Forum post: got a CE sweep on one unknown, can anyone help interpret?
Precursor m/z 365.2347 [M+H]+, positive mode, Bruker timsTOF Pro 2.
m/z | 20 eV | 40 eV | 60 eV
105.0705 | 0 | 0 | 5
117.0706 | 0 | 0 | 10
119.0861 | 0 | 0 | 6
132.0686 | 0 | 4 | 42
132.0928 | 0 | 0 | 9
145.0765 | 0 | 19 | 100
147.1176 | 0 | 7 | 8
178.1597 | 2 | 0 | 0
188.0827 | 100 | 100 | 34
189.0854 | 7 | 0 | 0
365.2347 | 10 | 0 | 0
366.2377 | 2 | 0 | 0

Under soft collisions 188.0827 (C10H10N3O+) leads; under hard collisions 145.0765 (C9H9N2+) leads.
Formula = C22H28N4O
Smiles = CN(Cc1ccc(C(C)(C)C)cc1)C(=O)NCCc1cn2ccccc2n1
